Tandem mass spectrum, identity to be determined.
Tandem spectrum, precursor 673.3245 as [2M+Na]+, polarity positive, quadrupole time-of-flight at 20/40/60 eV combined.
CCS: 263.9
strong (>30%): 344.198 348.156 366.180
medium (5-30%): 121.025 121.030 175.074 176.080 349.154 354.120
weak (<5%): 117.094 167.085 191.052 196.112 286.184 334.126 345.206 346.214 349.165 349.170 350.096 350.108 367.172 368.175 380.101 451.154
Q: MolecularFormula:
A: C20H23NO3
Q: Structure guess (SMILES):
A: O=C(CC(c1ccccc1)c1ccccc1)N1CC(O)CC1CO
